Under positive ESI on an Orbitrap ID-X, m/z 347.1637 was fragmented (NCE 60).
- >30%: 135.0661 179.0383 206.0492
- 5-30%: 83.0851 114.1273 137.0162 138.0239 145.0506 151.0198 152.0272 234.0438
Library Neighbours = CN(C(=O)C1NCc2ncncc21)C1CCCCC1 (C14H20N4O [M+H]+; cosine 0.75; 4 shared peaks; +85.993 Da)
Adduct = [M+H]+
Candidate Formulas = C23H22O3 (-1.4 ppm), C14H28ClFO6 (+1.7 ppm), C16H22N6OS (-3.3 ppm), C18H25F3OS (-4.0 ppm), C17H28Cl2N2O (-4.2 ppm); 33 CHNOPSFCl formulas within 5 ppm
Formula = C16H22N6OS
Smiles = CN(C1CCCCC1)C(c1cnn(C)c1)c1sc2ncnn2c1O
